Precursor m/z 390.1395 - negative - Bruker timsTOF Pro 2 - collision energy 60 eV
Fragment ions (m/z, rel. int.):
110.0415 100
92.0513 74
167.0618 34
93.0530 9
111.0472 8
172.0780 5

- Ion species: [M+Cl]-
- Candidate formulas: C20H22FN3O2 (+1.4 ppm), C15H31ClNO4P (+6.1 ppm), C25H22FN (-9.9 ppm); 47 CHNOPSFCl formulas within 10 ppm
- Which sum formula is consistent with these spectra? C20H22FN3O2
- Resolved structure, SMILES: O=C(CN1CCC(C(=O)Nc2ccccc2)CC1)Nc1ccc(F)cc1
